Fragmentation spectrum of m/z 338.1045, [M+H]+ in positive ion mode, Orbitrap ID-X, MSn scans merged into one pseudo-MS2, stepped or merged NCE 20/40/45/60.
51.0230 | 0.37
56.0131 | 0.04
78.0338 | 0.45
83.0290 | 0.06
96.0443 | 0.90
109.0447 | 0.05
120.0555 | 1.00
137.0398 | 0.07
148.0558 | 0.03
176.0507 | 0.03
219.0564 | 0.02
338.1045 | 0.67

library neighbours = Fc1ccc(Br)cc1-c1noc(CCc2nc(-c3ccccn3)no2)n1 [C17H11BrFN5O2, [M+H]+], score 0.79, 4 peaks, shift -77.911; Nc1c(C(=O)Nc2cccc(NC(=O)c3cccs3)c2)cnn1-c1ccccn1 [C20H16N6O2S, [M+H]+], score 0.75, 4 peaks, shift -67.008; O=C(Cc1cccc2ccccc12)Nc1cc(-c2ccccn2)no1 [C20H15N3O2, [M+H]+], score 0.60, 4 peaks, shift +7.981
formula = C17H12FN5O2
fragments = 120.0555 C6H6N3+, 109.0447 C7H6F+, 78.0338 C5H4N+
diagnostic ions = 109.0447 = fluorobenzyl
smiles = Cc1ccc(-c2nnc(Cc3nc(-c4ccccn4)no3)o2)cc1F
